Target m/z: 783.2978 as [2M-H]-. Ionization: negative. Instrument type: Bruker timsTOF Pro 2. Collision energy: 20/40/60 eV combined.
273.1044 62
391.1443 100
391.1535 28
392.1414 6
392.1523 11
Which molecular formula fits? C23H21FN2O3. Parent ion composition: C46H41F2N4O6-. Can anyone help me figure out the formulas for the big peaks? 273.1044 C15H14FN2O2-. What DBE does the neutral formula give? 14. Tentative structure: O=C(Cc1ccccc1)NCC(=O)Nc1cccc(COc2cccc(F)c2)c1.
